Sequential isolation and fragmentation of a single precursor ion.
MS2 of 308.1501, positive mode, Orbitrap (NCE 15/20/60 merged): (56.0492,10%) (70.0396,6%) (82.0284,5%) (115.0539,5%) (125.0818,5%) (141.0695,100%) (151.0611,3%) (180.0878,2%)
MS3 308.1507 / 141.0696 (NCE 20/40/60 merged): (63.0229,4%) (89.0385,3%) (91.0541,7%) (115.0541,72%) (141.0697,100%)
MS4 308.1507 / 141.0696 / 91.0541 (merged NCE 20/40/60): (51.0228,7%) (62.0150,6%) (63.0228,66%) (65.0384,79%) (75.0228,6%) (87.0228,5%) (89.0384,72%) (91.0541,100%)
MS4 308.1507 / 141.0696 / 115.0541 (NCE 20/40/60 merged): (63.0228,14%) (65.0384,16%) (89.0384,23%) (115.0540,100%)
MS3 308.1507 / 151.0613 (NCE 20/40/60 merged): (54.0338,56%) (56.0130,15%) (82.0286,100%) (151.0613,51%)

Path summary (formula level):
C17H18N5O+, minus C6H9N5O gives C11H9+, minus C4H2 gives C7H7+
C17H18N5O+, minus C6H9N5O gives C11H9+, minus C2H2 gives C9H7+
C17H18N5O+, minus C11H11N gives C6H7N4O+
{"adduct": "[M+H]+", "formula": "C17H17N5O", "smiles": "c1cccc2cccc(CNC(=O)N3CC(n4nccn4)C3)c12"}
